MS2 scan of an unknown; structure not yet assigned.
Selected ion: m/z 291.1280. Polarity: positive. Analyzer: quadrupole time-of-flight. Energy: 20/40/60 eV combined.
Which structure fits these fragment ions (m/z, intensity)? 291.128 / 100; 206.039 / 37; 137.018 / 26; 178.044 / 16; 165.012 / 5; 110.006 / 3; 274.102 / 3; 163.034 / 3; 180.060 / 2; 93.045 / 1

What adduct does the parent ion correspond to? [M+H]+. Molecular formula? C14H18N4OS. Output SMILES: Cc1nc(N)c2c(C)c(C(=O)N3CCCC3C)sc2n1.
